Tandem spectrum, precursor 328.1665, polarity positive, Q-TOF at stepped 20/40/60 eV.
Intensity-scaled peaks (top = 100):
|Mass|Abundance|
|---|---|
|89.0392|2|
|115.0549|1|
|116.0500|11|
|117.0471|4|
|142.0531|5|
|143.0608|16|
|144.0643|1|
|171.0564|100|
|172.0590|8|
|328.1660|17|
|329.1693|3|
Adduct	[M+H]+
Formula	C18H21N3O3
Groups	carboxylic acid; amide; benzene ring; piperidine; pyrazole
Smiles	c1(C(=O)N2CCCC(CCC(=O)O)C2)ccc(-n2cccn2)cc1
